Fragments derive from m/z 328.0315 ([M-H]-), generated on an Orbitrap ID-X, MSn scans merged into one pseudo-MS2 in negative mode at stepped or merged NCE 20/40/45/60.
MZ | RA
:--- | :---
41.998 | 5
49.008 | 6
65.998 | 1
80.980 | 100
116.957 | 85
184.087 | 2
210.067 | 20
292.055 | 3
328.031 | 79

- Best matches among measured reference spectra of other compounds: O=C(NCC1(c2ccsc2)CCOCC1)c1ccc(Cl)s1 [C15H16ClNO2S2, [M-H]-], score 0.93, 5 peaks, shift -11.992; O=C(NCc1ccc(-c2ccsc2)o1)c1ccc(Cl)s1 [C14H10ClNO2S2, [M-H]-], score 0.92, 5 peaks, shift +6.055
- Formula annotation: C16H12ClN3OS
- Which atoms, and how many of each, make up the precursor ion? C16H11ClN3OS-
- What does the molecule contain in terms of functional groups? amide, benzene ring, thiophene, pyrimidine, aryl chloride
- Candidate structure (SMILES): Cc1ccc(-c2ncc(NC(=O)c3ccc(Cl)s3)cn2)cc1
- Name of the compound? 5-chloro-N-[2-(4-methylphenyl)pyrimidin-5-yl]thiophene-2-carboxamide
